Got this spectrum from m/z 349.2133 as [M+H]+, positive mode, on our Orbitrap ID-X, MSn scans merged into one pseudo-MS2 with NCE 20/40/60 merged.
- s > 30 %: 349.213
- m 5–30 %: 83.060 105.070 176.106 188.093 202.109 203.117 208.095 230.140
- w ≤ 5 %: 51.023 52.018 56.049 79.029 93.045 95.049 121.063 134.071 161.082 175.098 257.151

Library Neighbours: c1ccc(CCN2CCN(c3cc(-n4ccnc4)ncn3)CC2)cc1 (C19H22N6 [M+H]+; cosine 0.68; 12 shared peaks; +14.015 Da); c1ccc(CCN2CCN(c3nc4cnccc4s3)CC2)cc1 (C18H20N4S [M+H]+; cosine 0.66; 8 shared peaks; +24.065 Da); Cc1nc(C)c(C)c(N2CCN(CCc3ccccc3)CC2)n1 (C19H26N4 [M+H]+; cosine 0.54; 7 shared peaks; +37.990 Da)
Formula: C20H24N6
Precursor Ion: C20H25N6+
Groups: tertiary amine, benzene ring, piperazine, imidazole, pyrimidine
Smiles: Cc1nccn1-c1cc(N2CCN(CCc3ccccc3)CC2)ncn1
